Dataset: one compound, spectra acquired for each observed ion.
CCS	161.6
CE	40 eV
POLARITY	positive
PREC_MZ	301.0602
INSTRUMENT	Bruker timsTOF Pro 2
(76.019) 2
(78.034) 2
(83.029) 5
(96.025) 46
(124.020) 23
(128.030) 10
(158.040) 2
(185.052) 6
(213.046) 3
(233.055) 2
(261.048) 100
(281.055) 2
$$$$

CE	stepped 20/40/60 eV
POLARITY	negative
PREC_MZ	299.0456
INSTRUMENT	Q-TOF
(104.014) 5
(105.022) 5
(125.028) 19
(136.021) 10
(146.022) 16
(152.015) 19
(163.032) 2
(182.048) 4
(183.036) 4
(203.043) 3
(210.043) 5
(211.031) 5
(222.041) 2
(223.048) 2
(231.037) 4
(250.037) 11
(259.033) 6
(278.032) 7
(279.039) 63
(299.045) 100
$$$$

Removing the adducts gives 300.0529 from 301.0602 as [M+H]+; 300.0529 from 299.0456 as [M-H]-.
- Chemical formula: C13H8F4N2O2
- Formula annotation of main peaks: from the [M-H]- precursor, 279.039 C13H6F3N2O2-; 152.015 C7H3FNO2-; 146.022 C6H3F3N-; 136.021 C7H3FNO-; 125.028 C6H4FNO-
- Which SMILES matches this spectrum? O=C(Nc1ccc(O)cc1F)c1cccnc1C(F)(F)F
